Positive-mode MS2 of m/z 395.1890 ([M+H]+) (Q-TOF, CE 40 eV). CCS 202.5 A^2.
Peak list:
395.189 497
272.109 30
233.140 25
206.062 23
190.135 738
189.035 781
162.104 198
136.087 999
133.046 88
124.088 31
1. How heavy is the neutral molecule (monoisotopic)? 394.1805
2. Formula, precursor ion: C22H24FN4O2+
3. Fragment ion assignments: 189.035 C11H6FO2+; 136.087 C7H10N3+; 133.046 C9H6F+
4. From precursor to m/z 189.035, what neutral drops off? C11H18N4
5. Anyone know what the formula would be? C22H23FN4O2
6. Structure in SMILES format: c1(F)ccccc1-c1ccc(C(=O)NC2CCN(c3cc(CC)ncn3)CC2)o1
